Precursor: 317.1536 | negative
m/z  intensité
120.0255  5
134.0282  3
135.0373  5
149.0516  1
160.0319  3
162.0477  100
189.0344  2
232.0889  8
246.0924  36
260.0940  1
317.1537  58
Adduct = [M-H]-
Formula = C15H19FN6O
Smiles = CC(C)n1nnnc1-c1ccc(NCC(=O)NC2CC2)cc1F
Instrument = Bruker timsTOF Pro 2
Collision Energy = 20/40/60 eV combined
Ccs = 182.6
